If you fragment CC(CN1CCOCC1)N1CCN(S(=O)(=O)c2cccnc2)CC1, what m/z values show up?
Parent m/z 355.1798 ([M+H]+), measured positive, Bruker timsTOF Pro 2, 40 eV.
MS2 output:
MAJOR (30-100%): 128.107
MODERATE (5-30%): 84.081, 97.076, 125.108, 126.116, 268.112
MINOR (0-5%): 72.081, 82.065, 86.060, 98.096, 111.092, 123.092
